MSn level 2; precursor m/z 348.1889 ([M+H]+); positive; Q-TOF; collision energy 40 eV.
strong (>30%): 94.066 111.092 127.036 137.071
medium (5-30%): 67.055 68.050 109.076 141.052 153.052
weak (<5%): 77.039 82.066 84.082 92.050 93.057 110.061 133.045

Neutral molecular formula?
C19H23F2N3O
Substructures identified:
nitrile; urea; benzene ring; piperidine; aryl fluoride
Give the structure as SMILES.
N#CC1CCN(C(=O)NCC2(c3c(F)cccc3F)CCCC2)CC1
